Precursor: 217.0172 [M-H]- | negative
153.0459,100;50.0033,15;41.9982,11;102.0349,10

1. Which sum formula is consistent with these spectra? C11H7ClN2O
2. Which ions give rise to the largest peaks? 153.0459 C10H5N2-; 50.0033 C3N-
3. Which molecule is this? Streptochlorin
4. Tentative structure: Clc1ncoc1-c1c[nH]c2ccccc12
5. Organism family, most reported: Pseudonocardiaceae
6. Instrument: Orbitrap ID-X
7. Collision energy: NCE 60%
